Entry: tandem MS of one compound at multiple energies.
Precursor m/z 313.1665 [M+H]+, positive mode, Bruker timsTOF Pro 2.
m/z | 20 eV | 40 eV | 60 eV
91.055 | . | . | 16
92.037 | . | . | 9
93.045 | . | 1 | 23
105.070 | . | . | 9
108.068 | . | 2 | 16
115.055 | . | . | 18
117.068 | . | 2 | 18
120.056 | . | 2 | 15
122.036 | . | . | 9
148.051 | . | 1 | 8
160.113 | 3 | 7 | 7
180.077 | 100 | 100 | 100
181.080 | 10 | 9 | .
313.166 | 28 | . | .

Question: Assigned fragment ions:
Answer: 180.077 C8H10N3O2+; 120.056 C6H6N3+; 117.068 C9H9+; 115.055 C9H7+; 93.045 C5H5N2+; 91.055 C7H7+
Question: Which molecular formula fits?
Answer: C17H20N4O2
Question: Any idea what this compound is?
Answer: methyl 6-{[2-(1,2,3,4-tetrahydroisoquinolin-2-yl)ethyl]amino}pyridazine-3-carboxylate
Question: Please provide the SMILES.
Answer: COC(=O)c1ccc(NCCN2CCc3ccccc3C2)nn1
